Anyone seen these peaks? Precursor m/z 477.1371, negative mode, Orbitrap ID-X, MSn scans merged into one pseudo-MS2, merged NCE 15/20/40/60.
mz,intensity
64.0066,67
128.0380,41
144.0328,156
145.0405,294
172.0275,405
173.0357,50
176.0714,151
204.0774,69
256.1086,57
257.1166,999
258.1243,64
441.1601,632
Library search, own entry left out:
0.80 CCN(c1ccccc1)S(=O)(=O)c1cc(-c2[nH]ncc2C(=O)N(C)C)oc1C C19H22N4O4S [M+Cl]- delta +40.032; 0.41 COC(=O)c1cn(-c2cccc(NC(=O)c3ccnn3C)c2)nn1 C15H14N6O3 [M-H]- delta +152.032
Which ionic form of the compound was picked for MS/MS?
[M+Cl]-
Possible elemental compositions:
C12H30ClF3N8S2 (+0.3 ppm), C22H26N4O4S (+0.5 ppm), C25H23ClN6 (+1.0 ppm), C18H32Cl2F4O3 (+2.8 ppm), C27H23FN2O3 (-3.6 ppm); 111 CHNOPSFCl formulas within 5 ppm
Molecular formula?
C22H26N4O4S
Annotated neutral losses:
ClH (hydrogen chloride) to 441.1601
What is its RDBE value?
12
Name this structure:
N,2-DIMETHYL-N-(4-METHYLPHENYL)-5-[4-(PIPERIDINE-1-CARBONYL)-1H-PYRAZOL-5-YL]FURAN-3-SULFONAMIDE
SMILES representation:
Cc1ccc(N(C)S(=O)(=O)c2cc(-c3[nH]ncc3C(=O)N3CCCCC3)oc2C)cc1
